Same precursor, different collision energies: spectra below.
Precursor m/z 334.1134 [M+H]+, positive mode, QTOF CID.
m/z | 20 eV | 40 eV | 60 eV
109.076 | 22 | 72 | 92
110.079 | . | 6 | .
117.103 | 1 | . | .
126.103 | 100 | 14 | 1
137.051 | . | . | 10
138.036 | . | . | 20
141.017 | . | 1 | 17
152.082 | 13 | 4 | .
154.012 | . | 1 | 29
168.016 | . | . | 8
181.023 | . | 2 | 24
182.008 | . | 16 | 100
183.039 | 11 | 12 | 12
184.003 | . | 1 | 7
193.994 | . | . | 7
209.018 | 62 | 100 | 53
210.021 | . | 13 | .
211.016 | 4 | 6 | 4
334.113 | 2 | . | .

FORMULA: C15H16FN5OS
SMILES: Cc1cc2sc(NC(=O)NCCc3ccn(C)n3)nc2cc1F
